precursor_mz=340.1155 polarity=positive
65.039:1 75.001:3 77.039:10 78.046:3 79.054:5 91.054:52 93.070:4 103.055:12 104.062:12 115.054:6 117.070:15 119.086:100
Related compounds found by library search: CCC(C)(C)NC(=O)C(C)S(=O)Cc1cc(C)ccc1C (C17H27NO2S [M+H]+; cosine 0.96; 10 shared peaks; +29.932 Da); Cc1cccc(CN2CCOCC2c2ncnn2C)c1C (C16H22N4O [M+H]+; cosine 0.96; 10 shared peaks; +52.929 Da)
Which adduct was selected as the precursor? [M+H]+
Possible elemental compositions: C15H21N3O2S2 (+2.1 ppm), C14H17F4NO4 (-3.4 ppm), C15H15F6NO (+7.2 ppm), C10H19F2N7S2 (-8.6 ppm), C14H20ClF2NO4 (+9.8 ppm); 71 CHNOPSFCl formulas within 10 ppm
Formula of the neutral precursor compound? C15H21N3O2S2
Write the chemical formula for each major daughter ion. 119.086 C9H11+; 117.070 C9H9+; 104.062 C8H8+; 103.055 C8H7+; 93.070 C7H9+; 91.054 C7H7+; 77.039 C6H5+
Peaks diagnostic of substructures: 91.054 = benzyl/tropylium, 77.039 = phenyl
Give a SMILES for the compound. Cc1cccc(C)c1CS(=O)(=O)c1nnc(NCC(C)C)s1
Compound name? 5-[(2,6-dimethylphenyl)methanesulfonyl]-N-(2-methylpropyl)-1,3,4-thiadiazol-2-amine
MS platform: Bruker timsTOF Pro 2
Collision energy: 60 eV
CCS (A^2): 178.2
